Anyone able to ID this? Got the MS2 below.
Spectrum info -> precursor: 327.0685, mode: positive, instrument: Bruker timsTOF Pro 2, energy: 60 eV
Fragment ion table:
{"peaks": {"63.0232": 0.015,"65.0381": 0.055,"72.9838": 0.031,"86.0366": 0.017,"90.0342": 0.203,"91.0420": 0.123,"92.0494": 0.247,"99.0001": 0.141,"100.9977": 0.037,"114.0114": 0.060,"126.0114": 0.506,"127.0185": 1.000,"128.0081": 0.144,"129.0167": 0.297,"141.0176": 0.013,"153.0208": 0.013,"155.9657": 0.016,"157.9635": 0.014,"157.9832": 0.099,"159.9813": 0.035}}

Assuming [M+H]+, subtracting the adduct gives 327.0685 - 1.0073 = 326.0612 Da for the neutral.
Formula: C13H15ClN4O2S, +2.5 ppm, RDBE 8 (one of 96 candidates at 10 ppm).
Observed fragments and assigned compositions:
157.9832 C6H5ClNS+, loss of C7H11N3O2
126.0114 C4H4N3S+, loss of C9H12ClNO2
92.0494 C6H6N+, loss of C7H10ClN3O2S
91.0420 C6H5N+, loss of C7H11ClN3O2S
90.0342 C6H4N+, loss of C7H12ClN3O2S
Matched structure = 3-{[(5-chloropyridin-2-yl)methyl]sulfanyl}-4-[(oxolan-2-yl)methyl]-4,5-dihydro-1H-1,2,4-triazol-5-one, C13H15ClN4O2S, O=c1[nH]nc(SCc2ccc(Cl)cn2)n1CC1CCCO1
